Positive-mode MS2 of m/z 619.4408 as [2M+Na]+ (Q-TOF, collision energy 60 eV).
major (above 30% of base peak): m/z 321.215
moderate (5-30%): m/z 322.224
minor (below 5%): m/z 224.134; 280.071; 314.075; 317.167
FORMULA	C16H30N2O3
RDBE	3
